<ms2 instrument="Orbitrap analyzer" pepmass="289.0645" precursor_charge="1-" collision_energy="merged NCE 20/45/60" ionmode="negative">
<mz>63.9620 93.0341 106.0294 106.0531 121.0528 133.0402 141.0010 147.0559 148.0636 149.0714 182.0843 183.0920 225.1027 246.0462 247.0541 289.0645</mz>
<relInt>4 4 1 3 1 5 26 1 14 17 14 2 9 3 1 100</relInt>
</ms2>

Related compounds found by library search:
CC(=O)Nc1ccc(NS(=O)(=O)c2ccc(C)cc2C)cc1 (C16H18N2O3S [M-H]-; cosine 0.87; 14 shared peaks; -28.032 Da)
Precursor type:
[M-H]-
What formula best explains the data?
C14H14N2O3S
Fragmentation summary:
246.0462 C12H10N2O2S-; 149.0714 C8H9N2O-; 148.0636 C8H8N2O-; 141.0010 C6H5O2S-; 133.0402 C7H5N2O-; 106.0531 C6H6N2-; 63.9620 O2S-
Structural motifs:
amide; aniline nitrogen; sulfonamide; benzene ring
Structure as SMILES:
CC(=O)Nc1ccc(NS(=O)(=O)c2ccccc2)cc1
